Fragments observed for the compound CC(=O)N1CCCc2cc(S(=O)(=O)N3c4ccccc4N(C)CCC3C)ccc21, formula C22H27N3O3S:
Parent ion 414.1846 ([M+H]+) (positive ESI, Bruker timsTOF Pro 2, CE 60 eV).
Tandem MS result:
Tall, >30% | 133.077 [C8H9N2+]	161.108 [C10H13N2+]
Medium, 5-30% | 130.066 [C9H8N+]	144.082 [C10H10N+]	147.092 [C9H11N2+]	158.097 [C11H12N+]	176.132 [C11H16N2+]
